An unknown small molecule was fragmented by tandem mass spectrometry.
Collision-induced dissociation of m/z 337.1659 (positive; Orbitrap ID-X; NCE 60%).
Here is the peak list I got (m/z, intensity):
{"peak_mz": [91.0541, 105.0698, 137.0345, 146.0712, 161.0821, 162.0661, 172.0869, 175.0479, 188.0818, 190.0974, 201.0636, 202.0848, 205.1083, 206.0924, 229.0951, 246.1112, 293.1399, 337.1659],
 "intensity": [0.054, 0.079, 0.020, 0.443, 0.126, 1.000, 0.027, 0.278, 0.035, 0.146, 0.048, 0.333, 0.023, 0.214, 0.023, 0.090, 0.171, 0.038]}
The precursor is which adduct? [M+H]+. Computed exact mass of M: 336.1586. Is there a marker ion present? 91.0541 = benzyl/tropylium. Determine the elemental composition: C19H20N4O2. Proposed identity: 4-{4-[5-(2-PHENYLETHYL)-1,2,4-OXADIAZOL-3-YL]PYRIDIN-2-YL}MORPHOLINE. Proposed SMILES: c1ccc(CCc2nc(-c3ccnc(N4CCOCC4)c3)no2)cc1.
